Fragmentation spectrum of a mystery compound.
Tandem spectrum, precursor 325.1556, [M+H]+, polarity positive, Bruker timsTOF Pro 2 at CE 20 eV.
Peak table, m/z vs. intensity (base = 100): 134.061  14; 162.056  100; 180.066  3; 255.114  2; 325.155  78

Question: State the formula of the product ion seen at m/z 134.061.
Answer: C8H8NO+
Question: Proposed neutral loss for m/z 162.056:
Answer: C10H13NO
Question: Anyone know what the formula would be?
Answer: C19H20N2O3
Question: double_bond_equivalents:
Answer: 11
Question: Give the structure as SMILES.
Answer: O=C(c1cc2c(cn1)OCCC2)N(c1ccccc1)C1CCOC1
Question: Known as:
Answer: N-(oxolan-3-yl)-N-phenyl-2H,3H,4H-pyrano[2,3-c]pyridine-6-carboxamide
